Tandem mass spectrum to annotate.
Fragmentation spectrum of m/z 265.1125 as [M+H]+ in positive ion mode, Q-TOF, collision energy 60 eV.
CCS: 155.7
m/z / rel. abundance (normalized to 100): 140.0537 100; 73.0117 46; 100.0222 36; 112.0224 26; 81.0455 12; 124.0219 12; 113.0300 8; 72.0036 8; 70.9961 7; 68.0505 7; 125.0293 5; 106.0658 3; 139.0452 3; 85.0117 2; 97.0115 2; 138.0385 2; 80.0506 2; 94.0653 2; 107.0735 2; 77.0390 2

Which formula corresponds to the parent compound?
C12H16N4OS
Top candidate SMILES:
Cc1csc(C(C)(C)NC(=O)Cn2cccn2)n1
